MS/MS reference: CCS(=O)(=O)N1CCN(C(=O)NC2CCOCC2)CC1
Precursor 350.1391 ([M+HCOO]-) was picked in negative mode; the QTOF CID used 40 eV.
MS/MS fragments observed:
STRONG [above 30% of base peak]: 177.0706 [C6H13N2O2S-]
MEDIUM [5-30%]: 149.0390 [C4H9N2O2S-],108.0124 [C2H6NO2S-],85.0775 [C4H9N2-]
